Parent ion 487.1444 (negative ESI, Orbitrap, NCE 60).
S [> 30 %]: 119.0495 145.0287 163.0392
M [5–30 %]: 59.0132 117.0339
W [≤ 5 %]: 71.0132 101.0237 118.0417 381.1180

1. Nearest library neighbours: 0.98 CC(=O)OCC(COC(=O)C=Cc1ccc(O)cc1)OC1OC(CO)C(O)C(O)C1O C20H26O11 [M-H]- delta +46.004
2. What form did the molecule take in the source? [M+HCOO]-
3. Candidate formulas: C15H26ClF2N6O3P (+0.3 ppm), C20H26O11 (-3.0 ppm), C20H17F3N8O (-3.5 ppm); 124 CHNOPSFCl formulas within 5 ppm
4. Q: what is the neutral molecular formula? C20H26O11
5. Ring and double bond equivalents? 8
6. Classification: Lipids and lipid-like molecules / Glycerolipids
7. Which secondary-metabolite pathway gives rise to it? Shikimates and Phenylpropanoids > Phenylpropanoids (C6-C3) > Cinnamic acids and derivatives
8. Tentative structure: CC(=O)OCC(COC1OC(CO)C(O)C(O)C1O)OC(=O)C=Cc1ccc(O)cc1
9. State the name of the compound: Regaloside I
